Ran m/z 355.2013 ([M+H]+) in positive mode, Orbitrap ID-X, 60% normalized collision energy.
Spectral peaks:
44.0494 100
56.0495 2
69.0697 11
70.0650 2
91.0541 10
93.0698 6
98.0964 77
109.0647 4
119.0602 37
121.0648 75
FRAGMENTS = 121.0648 C8H9O+; 98.0964 C6H12N+; 44.0494 C2H6N+
DIAGNOSTIC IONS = 91.0541 = benzyl/tropylium
FORMULA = C21H26N2O3
SMILES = COc1ccccc1CC(=O)N1CCCC(COc2cccc(C)n2)C1
